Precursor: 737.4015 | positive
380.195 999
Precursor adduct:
[2M+Na]+
Empirical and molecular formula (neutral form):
C20H27N3O3
Main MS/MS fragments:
380.195 C20H27N3NaO3+
Number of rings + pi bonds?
9
MS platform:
Bruker timsTOF Pro 2
Which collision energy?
20 eV
CCS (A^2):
264.9
